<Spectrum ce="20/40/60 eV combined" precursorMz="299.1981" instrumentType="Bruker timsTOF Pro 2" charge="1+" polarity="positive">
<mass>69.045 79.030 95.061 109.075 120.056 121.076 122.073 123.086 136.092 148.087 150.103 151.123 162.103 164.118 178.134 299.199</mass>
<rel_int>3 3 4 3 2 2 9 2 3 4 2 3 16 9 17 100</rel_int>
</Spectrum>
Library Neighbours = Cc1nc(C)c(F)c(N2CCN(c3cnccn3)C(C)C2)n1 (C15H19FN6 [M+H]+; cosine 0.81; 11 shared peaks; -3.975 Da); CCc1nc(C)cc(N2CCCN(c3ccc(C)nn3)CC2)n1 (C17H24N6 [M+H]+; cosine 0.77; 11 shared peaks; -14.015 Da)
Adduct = [M+H]+
Formula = C16H22N6
Precursor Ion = C16H23N6+
Rdbe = 9
Groups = piperazine; pyrimidine
Smiles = CC(C)c1nccc(N2CCN(c3cnccn3)C(C)C2)n1
